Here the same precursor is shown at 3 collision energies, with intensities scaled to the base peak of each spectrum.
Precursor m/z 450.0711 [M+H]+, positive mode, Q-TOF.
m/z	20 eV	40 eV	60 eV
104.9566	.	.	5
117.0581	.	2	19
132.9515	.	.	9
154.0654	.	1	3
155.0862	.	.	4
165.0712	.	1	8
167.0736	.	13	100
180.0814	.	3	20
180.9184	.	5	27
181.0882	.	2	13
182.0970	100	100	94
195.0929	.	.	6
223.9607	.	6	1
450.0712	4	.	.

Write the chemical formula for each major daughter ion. 182.0970 C13H12N+, 180.9184 C4H2ClO2S2+, 180.0814 C13H10N+, 117.0581 C8H7N+. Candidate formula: C20H20ClN3O3S2. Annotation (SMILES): CN(CC(=O)N1CC=C(c2c[nH]c3ccccc23)CC1)S(=O)(=O)c1ccc(Cl)s1.
